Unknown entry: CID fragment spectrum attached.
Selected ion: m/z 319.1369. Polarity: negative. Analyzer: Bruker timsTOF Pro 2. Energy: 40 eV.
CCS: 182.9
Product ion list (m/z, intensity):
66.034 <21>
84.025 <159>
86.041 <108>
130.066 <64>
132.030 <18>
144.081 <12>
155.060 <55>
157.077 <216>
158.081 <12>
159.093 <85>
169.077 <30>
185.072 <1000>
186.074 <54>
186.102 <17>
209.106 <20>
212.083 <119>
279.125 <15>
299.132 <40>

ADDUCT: [M-H]-
PRECURSOR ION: C16H17F2N4O-
FRAGMENTS: 299.132 C16H16FN4O-; 212.083 C12H10N3O-; 185.072 C11H9N2O-; 159.093 C10H11N2-; 157.077 C10H9N2-; 155.060 C10H7N2-; 86.041 C4H5FN-; 84.025 C4H3FN-
NEUTRAL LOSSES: FH (hydrogen fluoride) to 299.132
FORMULA: C16H18F2N4O
SMILES: Cc1ccc(-n2cc(NC(=O)N3CCC(F)(F)C3)cn2)c(C)c1
